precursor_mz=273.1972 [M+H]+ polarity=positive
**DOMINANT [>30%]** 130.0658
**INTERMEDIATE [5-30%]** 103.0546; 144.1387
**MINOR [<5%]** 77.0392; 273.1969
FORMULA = C17H24N2O
PRECURSOR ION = C17H25N2O+
FRAGMENTS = 144.1387 C8H18NO+; 130.0658 C9H8N+; 77.0392 C6H5+
RDBE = 7
GROUPS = alcohol, tertiary amine, benzene ring, indole, piperidine
SMILES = CCC1(CO)CCN(Cc2ccc3cc[nH]c3c2)CC1
NAME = {4-ethyl-1-[(1H-indol-6-yl)methyl]piperidin-4-yl}methanol
INSTRUMENT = Bruker timsTOF Pro 2
COLLISION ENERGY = stepped 20/40/60 eV
